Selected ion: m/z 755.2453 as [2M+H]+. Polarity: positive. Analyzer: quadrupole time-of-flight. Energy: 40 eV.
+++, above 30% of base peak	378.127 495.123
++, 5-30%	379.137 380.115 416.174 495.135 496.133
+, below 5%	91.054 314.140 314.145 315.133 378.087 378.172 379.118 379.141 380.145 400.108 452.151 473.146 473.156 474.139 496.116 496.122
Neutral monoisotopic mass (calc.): 377.1198. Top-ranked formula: C21H19N3O2S. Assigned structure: Cc1ccc2c(CSc3nnc(C)n3Cc3ccccc3)cc(=O)oc2c1.
